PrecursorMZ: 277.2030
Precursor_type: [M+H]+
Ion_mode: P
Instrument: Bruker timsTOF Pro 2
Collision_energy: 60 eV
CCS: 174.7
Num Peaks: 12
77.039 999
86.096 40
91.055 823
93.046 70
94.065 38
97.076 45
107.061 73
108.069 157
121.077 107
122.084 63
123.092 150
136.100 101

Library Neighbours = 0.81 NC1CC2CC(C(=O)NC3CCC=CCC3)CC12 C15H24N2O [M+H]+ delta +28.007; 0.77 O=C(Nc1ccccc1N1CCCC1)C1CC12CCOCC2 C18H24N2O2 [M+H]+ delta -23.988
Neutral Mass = 276.1950
Candidate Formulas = C15H24N4O (+2.6 ppm), C13H29N2O2P (-3.4 ppm), C14H29ClN2O (-4.0 ppm), C14H28O5 (+7.4 ppm), C12H28N4OS (-9.6 ppm); 8 CHNOPSFCl formulas within 10 ppm
Formula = C15H24N4O
Fragments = 136.100 C8H12N2+, 123.092 C7H11N2+, 122.084 C7H10N2+, 121.077 C7H9N2+, 108.069 C6H8N2+, 107.061 C6H7N2+, 97.076 C5H9N2+, 93.046 C5H5N2+
Name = 6-ethyl-3-methyl-4-[(3R,5S)-3,4,5-trimethylpiperazine-1-carbonyl]pyridazine
Smiles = CCc1cc(C(=O)N2CC(C)N(C)C(C)C2)c(C)nn1
